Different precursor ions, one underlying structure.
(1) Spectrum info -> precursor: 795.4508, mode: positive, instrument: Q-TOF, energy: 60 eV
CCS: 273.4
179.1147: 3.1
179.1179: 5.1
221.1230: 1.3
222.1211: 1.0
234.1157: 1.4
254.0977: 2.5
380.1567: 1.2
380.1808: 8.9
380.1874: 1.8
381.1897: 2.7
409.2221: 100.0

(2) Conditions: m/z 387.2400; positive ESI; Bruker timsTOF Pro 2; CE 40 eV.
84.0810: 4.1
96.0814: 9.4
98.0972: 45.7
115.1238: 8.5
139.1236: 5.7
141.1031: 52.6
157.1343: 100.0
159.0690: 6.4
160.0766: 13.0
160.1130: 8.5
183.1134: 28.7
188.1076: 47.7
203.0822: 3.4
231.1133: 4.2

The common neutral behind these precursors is 386.2308 from 795.4508 as [2M+Na]+; 386.2327 from 387.2400 as [M+H]+.
- What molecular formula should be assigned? C21H30N4O3
- Determine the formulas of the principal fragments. from the [2M+Na]+ precursor, 409.2221 C21H30N4NaO3+
- Structure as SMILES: CCOc1cccc2[nH]cc(CCNC(=O)N3CCCC(CNC(C)=O)C3)c12
